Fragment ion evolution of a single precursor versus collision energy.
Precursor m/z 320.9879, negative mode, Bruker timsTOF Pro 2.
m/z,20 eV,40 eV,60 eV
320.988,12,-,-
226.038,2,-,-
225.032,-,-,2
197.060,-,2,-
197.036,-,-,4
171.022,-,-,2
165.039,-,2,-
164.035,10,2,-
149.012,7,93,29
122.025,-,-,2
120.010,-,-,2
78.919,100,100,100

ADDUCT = [M-H]-
FRAGMENTS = 149.012 C7H3NO3-; 78.919 Br-
FORMULA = C13H11BrN2O3
SMILES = COc1ccc(O)c(NC(=O)c2ncccc2Br)c1
